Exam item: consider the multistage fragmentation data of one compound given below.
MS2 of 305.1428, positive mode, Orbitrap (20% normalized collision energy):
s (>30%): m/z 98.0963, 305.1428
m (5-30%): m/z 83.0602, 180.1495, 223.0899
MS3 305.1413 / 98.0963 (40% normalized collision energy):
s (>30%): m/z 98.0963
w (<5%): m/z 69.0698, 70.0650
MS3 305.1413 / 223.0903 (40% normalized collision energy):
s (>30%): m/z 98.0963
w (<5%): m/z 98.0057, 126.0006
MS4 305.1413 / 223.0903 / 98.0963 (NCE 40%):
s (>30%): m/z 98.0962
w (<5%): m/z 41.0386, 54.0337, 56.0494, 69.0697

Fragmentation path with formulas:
C15H21N4OS+, minus C9H9N3OS gives C6H12N+
C15H21N4OS+, minus C4H6N2 gives C11H15N2OS+, minus C5H3NOS gives C6H12N+
{"adduct": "[M+H]+", "formula": "C15H20N4OS", "smiles": "Cc1nccn1CC1CCN(C(=O)Nc2cccs2)CC1"}
